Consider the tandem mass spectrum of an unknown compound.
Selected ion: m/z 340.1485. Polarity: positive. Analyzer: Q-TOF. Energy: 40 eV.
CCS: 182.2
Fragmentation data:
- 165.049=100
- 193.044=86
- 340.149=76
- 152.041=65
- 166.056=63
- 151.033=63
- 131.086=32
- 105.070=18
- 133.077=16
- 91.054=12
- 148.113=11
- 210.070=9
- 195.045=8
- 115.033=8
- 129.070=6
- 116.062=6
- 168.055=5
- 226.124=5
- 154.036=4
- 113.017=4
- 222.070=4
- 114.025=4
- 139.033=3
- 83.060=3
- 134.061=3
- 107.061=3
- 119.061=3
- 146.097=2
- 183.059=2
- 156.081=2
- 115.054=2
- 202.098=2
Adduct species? [M+H]+. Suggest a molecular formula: C19H21N3OS. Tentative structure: C1C(NC(=O)CCc2csc3nc(C)cn23)C1c1ccccc1C.
